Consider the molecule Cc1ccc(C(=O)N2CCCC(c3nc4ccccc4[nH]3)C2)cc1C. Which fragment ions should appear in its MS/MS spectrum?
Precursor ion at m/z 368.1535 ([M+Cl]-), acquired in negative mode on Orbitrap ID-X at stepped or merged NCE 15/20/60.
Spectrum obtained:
171.0918 16
200.1183 39
332.1765 100
